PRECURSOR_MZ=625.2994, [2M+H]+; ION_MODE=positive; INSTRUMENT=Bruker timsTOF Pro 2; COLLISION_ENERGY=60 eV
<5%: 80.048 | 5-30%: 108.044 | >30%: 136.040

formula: C18H20N2O3
fragments: 136.040 C7H6NO2+; 108.044 C6H6NO+; 80.048 C5H6N+
name: N-[3-(cyclopentyloxy)phenyl]-2-(2-oxo-1,2-dihydropyridin-1-yl)acetamide
smiles: c1cccc(=O)n1CC(=O)Nc1cccc(OC2CCCC2)c1
